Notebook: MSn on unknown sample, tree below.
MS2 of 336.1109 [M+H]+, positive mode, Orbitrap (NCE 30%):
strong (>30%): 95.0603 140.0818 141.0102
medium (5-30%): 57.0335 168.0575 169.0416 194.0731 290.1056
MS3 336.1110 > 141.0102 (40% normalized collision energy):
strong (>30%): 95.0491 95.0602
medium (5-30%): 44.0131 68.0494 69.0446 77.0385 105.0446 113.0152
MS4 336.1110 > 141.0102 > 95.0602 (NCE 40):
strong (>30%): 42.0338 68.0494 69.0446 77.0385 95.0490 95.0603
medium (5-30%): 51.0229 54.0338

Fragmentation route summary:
C16H19ClN3O3+ -(C9H13N3O2)-> C7H6ClO+
Formula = C16H18ClN3O3
Smiles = CCC(NC(=O)C(C)n1cccn1)(C(=O)O)c1ccc(Cl)cc1
Name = 2-(4-chlorophenyl)-2-[2-(1H-pyrazol-1-yl)propanamido]butanoic acid
